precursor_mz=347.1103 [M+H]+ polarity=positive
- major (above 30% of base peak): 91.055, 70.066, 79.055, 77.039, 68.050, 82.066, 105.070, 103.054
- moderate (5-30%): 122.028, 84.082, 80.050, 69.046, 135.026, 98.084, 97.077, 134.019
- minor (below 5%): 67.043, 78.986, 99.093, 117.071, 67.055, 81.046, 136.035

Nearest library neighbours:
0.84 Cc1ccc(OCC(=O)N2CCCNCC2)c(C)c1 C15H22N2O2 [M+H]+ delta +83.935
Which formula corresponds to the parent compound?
C14H22N2O4S2
Fingerprint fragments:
91.055 = benzyl/tropylium, 77.039 = phenyl
Molecular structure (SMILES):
CCc1ccccc1S(=O)(=O)N(CCNS(C)(=O)=O)C1CC1
MS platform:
Bruker timsTOF Pro 2
Which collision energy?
60 eV
Collision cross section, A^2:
168.5
